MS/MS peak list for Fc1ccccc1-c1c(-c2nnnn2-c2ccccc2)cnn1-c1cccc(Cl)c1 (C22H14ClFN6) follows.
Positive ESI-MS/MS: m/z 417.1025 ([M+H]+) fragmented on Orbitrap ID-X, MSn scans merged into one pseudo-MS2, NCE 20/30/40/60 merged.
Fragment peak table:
65.0384 84
75.0228 32 C6H3+
77.0384 98 C6H5+
92.0493 134
95.0490 129
105.0445 63
129.0100 102
131.0602 48
139.0056 163
232.0324 280
233.0948 35
236.0743 31 C15H9FN2+
298.0543 164
333.1133 39
334.1211 45
338.1087 32
369.0896 54
374.0850 724
389.0960 999
417.1021 455 C22H15ClFN6+
